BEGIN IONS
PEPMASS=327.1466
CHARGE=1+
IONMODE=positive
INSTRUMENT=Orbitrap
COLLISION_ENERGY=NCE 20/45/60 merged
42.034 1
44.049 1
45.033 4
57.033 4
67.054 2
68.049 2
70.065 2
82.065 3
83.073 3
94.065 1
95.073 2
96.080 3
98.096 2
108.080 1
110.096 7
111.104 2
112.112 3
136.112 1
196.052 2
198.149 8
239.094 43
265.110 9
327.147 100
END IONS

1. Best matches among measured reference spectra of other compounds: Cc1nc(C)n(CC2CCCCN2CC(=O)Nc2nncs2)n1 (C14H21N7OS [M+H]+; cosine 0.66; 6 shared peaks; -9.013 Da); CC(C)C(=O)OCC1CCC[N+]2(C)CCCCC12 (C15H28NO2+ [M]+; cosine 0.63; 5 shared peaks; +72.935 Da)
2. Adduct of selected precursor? [M+H]+
3. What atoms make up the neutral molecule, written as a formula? C16H23ClN2O3
4. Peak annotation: 265.110 C14H18ClN2O+; 239.094 C12H16ClN2O+; 198.149 C11H20NO2+; 110.096 C7H12N+; 45.033 C2H5O+
5. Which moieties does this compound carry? tertiary amine, pyridine, piperidine, aryl chloride
6. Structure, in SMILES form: Clc1cnccc1OCC1CCN(CC2COCCO2)CC1
